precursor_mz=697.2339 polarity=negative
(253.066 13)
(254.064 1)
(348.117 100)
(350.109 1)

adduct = [2M-H]-
formula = C15H19N5O3S
instrument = Bruker timsTOF Pro 2
collision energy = 40 eV
ccs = 248.8
